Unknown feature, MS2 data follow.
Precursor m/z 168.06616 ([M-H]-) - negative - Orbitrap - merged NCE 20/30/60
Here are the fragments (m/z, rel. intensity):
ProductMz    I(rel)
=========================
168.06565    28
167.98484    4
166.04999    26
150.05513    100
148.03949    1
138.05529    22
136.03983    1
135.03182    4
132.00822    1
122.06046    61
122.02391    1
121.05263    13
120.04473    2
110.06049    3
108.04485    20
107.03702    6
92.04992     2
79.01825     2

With [M-H]- as the ion type, we get M = 168.06616 + 1.0073 = 169.0734.
5 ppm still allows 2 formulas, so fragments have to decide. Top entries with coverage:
C6H13F2NS -1.4 ppm, 10%
C8H11NO3 -2.7 ppm, 99%
Checked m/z 150.05513 again - fits C8H8NO2- under C8H11NO3, nothing fits under C6H13F2NS.
Formula C8H11NO3 matches the most product ion signal (-2.7 ppm, 4 rings plus double bonds).
Interpreting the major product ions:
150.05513 C8H8NO2-, loss of water (H2O)
138.05529 C7H8NO2-, loss of formaldehyde (CH2O)
135.03182 C7H5NO2-, loss of CH5O
122.06046 C7H8NO-, loss of CH2O2
121.05263 C7H7NO-, loss of CH3O2
108.04485 C6H6NO-, loss of C2H4O2
107.03702 C6H5NO-, loss of C2H5O2
Which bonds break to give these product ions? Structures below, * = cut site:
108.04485 *c1cnc(C)c(O)c1*
107.03702 *c1cnc(C)c(O)c1*
Record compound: pyridoxine [C8H11NO3] Cc1ncc(CO)c(CO)c1O
NP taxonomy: Alkaloids > Nicotinic acid alkaloids
